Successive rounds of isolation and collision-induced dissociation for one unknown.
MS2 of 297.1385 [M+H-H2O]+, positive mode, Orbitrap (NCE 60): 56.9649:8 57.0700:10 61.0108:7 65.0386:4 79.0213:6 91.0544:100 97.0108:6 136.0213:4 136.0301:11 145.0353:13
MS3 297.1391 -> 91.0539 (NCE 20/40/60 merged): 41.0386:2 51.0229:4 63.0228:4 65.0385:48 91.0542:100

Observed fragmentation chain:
C21H17N2+ -(C14H10N2)-> C7H7+
Question: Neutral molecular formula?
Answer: C21H18N2O
Question: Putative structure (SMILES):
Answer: OC(c1ccccc1)c1nc2ccccc2n1Cc1ccccc1
